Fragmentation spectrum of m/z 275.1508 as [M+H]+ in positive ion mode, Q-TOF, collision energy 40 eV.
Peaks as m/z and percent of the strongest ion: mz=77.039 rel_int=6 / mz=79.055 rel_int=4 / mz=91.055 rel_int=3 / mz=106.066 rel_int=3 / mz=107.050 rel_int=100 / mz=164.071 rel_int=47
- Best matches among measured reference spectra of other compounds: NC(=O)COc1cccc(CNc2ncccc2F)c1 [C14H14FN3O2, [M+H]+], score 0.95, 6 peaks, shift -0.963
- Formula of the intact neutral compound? C14H18N4O2
- From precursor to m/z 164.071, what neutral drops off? C5H9N3
- Proposed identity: 2-[3-({[2-(1H-pyrazol-1-yl)ethyl]amino}methyl)phenoxy]acetamide
- Annotation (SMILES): c1c(CNCCn2cccn2)cccc1OCC(N)=O
